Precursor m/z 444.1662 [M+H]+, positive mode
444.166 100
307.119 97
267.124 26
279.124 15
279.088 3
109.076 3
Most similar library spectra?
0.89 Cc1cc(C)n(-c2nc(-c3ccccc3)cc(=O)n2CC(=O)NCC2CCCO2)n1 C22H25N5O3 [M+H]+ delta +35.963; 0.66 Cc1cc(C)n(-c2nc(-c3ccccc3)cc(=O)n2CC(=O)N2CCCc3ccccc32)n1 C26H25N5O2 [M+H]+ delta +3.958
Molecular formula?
C24H21N5O4
Ion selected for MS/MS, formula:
C24H22N5O4+
Please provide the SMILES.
Cc1cc(C)n(-c2nc(-c3ccccc3)cc(=O)n2CC(=O)Nc2ccc3c(c2)OCO3)n1
MS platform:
Orbitrap ID-X
Collision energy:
20% (normalized)
